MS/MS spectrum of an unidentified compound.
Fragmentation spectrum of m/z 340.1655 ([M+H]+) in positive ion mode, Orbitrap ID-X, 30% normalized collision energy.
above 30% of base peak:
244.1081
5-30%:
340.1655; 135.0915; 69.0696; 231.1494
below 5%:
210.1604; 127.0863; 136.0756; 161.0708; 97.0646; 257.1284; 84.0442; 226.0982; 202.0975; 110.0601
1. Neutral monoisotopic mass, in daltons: 339.1583
2. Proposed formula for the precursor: C19H22N3O3+
3. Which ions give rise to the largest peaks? 244.1081 C13H14N3O2+; 231.1494 C14H19N2O+; 136.0756 C8H10NO+; 135.0915 C8H11N2+; 69.0696 C5H9+
4. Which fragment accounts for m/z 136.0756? C8H10NO+
5. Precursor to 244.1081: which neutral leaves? C6H8O
6. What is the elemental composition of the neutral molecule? C19H21N3O3
7. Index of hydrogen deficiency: 11
8. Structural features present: amide; benzene ring
9. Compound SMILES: C1CCC(C(=O)N2CCc3ccc(NC(=O)c4cnoc4C)cc32)C1
